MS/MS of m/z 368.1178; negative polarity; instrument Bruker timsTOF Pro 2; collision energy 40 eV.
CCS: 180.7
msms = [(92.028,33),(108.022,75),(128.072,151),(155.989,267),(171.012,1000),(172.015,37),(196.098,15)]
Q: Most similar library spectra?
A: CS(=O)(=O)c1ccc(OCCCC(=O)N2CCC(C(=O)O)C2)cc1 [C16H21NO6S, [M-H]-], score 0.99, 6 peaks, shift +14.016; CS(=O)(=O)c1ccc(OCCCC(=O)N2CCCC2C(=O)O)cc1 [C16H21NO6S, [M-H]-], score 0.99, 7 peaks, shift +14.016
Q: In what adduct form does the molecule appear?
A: [M-H]-
Q: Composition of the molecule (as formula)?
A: C17H23NO6S
Q: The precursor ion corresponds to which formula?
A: C17H22NO6S-
Q: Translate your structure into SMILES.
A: CC1(C(=O)O)CCN(C(=O)CCCOc2ccc(S(C)(=O)=O)cc2)C1
